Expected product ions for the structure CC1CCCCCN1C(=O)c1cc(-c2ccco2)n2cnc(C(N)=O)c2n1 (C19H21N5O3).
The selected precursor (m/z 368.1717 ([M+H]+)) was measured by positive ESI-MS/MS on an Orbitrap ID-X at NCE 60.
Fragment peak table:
> 30 %:
55.054, 118.029, 212.046, 230.056
5–30 %:
67.054, 112.112, 129.045, 138.030, 156.055, 184.051, 202.061, 228.040
